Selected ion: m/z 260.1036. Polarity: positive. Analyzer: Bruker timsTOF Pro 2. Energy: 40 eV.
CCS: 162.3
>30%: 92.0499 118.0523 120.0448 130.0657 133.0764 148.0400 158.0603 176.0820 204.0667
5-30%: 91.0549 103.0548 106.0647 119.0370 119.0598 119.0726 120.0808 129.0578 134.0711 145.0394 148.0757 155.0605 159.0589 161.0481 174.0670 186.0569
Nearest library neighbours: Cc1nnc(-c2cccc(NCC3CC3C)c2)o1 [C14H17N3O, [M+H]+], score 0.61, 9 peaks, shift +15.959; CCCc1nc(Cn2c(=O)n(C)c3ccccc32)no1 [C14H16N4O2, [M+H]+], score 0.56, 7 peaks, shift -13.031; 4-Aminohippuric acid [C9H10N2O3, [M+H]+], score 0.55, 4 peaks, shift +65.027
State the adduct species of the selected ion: [M+H]+
Give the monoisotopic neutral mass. 259.0957
Which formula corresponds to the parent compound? C13H13N3O3
Which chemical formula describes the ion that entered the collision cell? C13H14N3O3+
Major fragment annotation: 176.0820 C9H10N3O+, 158.0603 C10H8NO+, 148.0400 C8H6NO2+, 133.0764 C8H9N2+, 130.0657 C9H8N+, 120.0448 C7H6NO+, 118.0523 C7H6N2+, 92.0499 C6H6N+
Unsaturation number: 9
Which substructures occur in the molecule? amide, alcohol, benzene ring
SMILES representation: Cc1nnc(-c2cccc(NC(=O)C3(O)CC3)c2)o1
Exam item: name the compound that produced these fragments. 1-hydroxy-N-[3-(5-methyl-1,3,4-oxadiazol-2-yl)phenyl]cyclopropane-1-carboxamide
